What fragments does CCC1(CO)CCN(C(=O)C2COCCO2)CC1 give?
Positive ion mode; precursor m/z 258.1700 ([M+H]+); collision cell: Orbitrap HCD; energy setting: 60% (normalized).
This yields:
# Abundant [>30%]
87.0437 [C4H7O2+]
# Less abundant [5-30%]
55.0540 [C4H7+],84.0805 [C5H10N+],144.1380 [C8H18NO+],126.1274 [C8H16N+],59.0489 [C3H7O+],43.0177 [C2H3O+],67.0539 [C5H7+]
